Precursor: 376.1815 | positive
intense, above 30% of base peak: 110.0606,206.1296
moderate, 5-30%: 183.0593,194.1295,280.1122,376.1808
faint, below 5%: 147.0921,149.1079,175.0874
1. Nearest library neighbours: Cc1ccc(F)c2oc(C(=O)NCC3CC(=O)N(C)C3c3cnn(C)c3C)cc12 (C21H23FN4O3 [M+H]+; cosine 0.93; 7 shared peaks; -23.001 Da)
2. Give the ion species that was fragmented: [M+H]+
3. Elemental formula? C18H25N5O2S
4. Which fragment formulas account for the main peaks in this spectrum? 280.1122 C13H18N3O2S+; 206.1296 C11H16N3O+; 194.1295 C10H16N3O+; 183.0593 C8H11N2OS+; 110.0606 C6H8NO+
5. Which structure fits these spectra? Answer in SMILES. Cc1nc(C)c(CC(=O)NCC2CC(=O)N(C)C2c2cnn(C)c2C)s1
6. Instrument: Bruker timsTOF Pro 2
7. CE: 20 eV
8. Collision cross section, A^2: 187.8
